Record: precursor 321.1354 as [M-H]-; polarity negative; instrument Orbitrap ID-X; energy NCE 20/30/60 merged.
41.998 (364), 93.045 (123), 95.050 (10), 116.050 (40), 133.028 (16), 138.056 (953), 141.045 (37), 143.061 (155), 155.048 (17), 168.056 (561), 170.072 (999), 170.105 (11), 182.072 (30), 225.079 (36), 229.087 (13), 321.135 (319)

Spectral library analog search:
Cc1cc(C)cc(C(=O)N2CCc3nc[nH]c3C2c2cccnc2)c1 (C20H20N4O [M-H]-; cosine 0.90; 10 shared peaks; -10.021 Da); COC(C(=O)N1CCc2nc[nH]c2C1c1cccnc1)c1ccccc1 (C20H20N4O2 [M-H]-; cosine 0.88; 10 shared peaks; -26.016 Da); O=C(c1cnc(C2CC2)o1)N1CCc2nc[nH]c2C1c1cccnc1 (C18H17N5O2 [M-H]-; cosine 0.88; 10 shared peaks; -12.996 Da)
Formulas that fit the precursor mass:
C10H19F5N4O2 (-0.4 ppm), C18H18N4O2 (-0.9 ppm), C9H20FN8O2P (-1.3 ppm), C10H20ClFN8O (-1.8 ppm), C11H15FN10O (+3.9 ppm); 20 CHNOPSFCl formulas within 5 ppm
Neutral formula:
C18H18N4O2
Annotated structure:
Cc1cc(C(=O)N2CCc3[nH]cnc3C2c2cccnc2)oc1C
